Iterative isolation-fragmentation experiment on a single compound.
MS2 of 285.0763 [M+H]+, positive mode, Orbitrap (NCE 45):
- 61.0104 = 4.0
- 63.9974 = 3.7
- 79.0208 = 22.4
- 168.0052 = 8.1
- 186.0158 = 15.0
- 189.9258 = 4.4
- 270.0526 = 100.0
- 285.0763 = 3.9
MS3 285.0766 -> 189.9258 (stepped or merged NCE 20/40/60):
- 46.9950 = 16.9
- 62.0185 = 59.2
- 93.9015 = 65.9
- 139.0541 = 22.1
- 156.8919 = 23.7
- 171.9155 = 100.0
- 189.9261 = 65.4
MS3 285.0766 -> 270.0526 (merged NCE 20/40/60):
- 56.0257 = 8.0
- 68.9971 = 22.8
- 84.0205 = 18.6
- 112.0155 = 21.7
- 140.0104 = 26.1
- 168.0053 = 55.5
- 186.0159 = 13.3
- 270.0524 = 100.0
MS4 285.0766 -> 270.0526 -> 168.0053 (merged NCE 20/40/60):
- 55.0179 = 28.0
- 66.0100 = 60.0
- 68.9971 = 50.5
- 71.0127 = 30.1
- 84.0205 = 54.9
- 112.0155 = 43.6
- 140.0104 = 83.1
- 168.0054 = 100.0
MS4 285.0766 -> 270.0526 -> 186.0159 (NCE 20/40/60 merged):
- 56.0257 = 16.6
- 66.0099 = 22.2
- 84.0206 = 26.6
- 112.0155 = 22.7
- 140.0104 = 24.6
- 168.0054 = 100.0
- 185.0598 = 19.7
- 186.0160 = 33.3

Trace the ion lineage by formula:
C16H13O5+ -(CH3)-> C15H10O5+
Anyone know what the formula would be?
C16H12O5
Name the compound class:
Flavonoids / O-methylated flavonoids
Canonical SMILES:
COc1c(O)cc2oc(-c3ccccc3)cc(=O)c2c1O
Any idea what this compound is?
Oroxylin A
Family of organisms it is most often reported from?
Lamiaceae
